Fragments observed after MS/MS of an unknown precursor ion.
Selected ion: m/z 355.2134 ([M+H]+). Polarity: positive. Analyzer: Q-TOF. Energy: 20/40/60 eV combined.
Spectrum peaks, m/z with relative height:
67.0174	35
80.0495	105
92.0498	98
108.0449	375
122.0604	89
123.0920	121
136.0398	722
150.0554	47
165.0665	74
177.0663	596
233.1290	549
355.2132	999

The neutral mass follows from [M+H]+ as 355.2134 - 1.0073 = 354.2061 Da.
Filtering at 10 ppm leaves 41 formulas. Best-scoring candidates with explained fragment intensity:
C20H26N4O2 +1.5 ppm, 100%
C17H27FN4O3 -1.7 ppm, 100%
C18H31N2O3P -3.1 ppm, 100%
C17H30N4O2S -8.0 ppm, 100%
Candidate C20H26N4O2 preferred (+1.5 ppm, RDBE 10); candidates such as C17H27FN4O3 achieve the same coverage only with more heteroatom kinds.
Working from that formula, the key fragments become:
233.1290 C13H17N2O2+, loss of C7H10N2
177.0663 C9H9N2O2+, loss of C11H18N2
165.0665 C8H9N2O2+, loss of C12H18N2
136.0398 C7H6NO2+, loss of C13H21N3
123.0920 C7H11N2+, loss of C13H16N2O2
122.0604 C7H8NO+, loss of C13H19N3O
108.0449 C6H6NO+, loss of C14H21N3O
92.0498 C6H6N+, loss of C14H21N3O2
80.0495 C5H6N+, loss of C15H21N3O2
Portions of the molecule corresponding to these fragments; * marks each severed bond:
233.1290 *C1CCCN(C(=O)c2cc(C)nc(O)c2)CC1
136.0398 *C(=O)c1cc(C)nc(O)c1
123.0920 *N(C)Cc1ccccn1
108.0449 *c1cc(C)nc(O)c1
It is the C20H26N4O2 compound drawn as Cc1cc(C(=O)N2CCCC(N(C)Cc3ccccn3)CC2)cc(O)n1.
